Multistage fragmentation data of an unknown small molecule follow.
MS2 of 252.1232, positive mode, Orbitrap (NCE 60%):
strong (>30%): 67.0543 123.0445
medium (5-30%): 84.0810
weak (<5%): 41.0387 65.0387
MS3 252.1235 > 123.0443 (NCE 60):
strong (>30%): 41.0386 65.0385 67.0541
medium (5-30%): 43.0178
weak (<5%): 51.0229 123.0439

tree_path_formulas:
C13H18NO4+ -(C6H11NO2)-> C7H7O2+
1. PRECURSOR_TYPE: [M+H]+
2. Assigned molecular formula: C13H17NO4
3. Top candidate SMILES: Cc1cc(C(=O)N(C2CC2)C(C)C(=O)O)oc1C
